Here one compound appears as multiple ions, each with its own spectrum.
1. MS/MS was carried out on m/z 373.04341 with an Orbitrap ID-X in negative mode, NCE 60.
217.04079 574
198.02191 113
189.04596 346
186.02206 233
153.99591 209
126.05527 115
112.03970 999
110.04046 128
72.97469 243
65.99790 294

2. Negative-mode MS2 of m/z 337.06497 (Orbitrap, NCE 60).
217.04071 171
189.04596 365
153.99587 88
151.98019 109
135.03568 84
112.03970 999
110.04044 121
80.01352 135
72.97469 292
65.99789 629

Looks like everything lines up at 338.0740 from 373.04341 as [M+Cl]-; 338.0722 from 337.06497 as [M-H]- neutral.
{"formula": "C15H15FN2O4S", "fragments": "from the [M-H]- precursor, 112.03970 C5H6NO2-, 110.04044 C6H5FN-, 80.01352 C4H2NO-, 72.97469 C2HOS-, 65.99789 C3NO-", "smiles": "CCOC(=O)C=C1SCC(=O)N1CC(=O)Nc1cccc(F)c1"}
